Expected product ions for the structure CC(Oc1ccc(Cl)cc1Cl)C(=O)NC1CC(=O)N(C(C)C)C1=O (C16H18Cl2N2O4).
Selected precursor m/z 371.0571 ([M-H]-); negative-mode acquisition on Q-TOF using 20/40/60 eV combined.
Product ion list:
strong (>30%): 160.9569 [C6H3Cl2O-]
medium (5-30%): 124.9798 [C6H2ClO-] 153.0670 [C7H9N2O2-] 209.0933 [C10H13N2O3-]
CCS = 184.4
